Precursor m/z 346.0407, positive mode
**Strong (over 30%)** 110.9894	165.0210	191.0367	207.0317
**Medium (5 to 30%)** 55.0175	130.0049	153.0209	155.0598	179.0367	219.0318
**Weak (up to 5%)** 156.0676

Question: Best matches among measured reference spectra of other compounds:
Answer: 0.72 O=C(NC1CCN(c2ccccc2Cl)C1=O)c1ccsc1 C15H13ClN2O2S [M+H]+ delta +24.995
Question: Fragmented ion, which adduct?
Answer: [M+H]+
Question: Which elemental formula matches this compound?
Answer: C16H12ClN3O2S
Question: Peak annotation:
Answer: 219.0318 C11H8ClN2O+; 207.0317 C10H8ClN2O+; 191.0367 C10H8ClN2+; 165.0210 C8H6ClN2+; 110.9894 C5H3OS+
Question: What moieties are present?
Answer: amide, pyridine, thiophene, pyrimidine, aryl chloride
Question: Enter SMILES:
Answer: O=C(c1ccsc1)N1CCc2nc3ccc(Cl)cn3c(=O)c2C1
Question: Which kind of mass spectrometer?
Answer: Orbitrap ID-X
Question: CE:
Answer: NCE 60
